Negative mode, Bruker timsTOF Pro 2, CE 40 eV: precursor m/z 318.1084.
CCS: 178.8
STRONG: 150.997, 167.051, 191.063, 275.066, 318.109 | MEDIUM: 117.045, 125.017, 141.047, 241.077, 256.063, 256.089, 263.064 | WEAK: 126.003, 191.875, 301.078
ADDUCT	[M-H]-
FORMULA	C16H18FN3OS
NAME	N-[(6S)-6-amino-4,5,6,7-tetrahydro-1,3-benzothiazol-2-yl]-2-ethyl-5-fluorobenzamide
SMILES	CCc1ccc(F)cc1C(=O)Nc1nc2c(s1)CC(N)CC2
